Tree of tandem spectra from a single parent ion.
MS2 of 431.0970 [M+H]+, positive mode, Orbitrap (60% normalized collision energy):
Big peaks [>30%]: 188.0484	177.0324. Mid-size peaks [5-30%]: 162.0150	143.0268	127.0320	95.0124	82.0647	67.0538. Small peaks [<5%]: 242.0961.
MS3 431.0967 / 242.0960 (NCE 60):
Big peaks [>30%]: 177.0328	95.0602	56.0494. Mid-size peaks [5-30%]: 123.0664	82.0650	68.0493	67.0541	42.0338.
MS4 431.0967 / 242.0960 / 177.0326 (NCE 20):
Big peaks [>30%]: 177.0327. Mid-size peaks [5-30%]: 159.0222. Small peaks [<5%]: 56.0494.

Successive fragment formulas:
C15H23N6O3S3+, minus C5H7N3OS2 gives C10H16N3O2S+
- Candidate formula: C15H22N6O3S3
- Give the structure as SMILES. CCSc1nnc(NC(=O)C2CCN(S(=O)(=O)c3cn(CC)cn3)CC2)s1
- Library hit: 1-[(1-ETHYL-1H-IMIDAZOL-4-YL)SULFONYL]-N-[5-(ETHYLSULFANYL)-1,3,4-THIADIAZOL-2-YL]PIPERIDINE-4-CARBOXAMIDE
